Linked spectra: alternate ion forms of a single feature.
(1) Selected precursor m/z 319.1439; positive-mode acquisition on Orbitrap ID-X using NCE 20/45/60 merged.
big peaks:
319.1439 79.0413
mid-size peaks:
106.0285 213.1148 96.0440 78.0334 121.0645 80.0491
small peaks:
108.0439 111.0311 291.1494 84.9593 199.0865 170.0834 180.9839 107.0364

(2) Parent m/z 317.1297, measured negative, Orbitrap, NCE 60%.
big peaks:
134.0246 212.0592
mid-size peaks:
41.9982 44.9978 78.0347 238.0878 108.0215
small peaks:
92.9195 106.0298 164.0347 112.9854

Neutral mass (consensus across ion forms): 318.1366 from 319.1439 as [M+H]+; 318.1370 from 317.1297 as [M-H]-
Q: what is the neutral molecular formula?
C20H18N2O2
Annotate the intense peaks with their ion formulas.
from the [M-H]- precursor, 238.0878 C15H12NO2-; 212.0592 C12H8N2O2-; 134.0246 C7H4NO2-; 78.0347 C5H4N-; 41.9982 CNO-
Structure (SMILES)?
c1cc(Oc2ccc(NC(=O)c3ccncc3)cc2)cc(C)c1C
